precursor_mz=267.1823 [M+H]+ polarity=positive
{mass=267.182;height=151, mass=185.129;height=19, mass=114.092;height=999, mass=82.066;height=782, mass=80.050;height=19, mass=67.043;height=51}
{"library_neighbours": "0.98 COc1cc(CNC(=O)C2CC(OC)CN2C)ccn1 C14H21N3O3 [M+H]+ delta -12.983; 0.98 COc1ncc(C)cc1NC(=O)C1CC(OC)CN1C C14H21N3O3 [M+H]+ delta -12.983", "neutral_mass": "266.1743", "formula": "C13H22N4O2", "fragments": "114.092 C6H12NO+, 82.066 C5H8N+, 67.043 C4H5N+", "rdbe": "5", "smiles": "C1C(OC)CC(C(=O)NCCn2cc(C)cn2)N1C", "name": "(2S,4S)-4-methoxy-1-methyl-N-[2-(4-methyl-1H-pyrazol-1-yl)ethyl]pyrrolidine-2-carboxamide", "instrument": "Bruker timsTOF Pro 2", "collision_energy": "stepped 20/40/60 eV", "ccs": "161.5"}
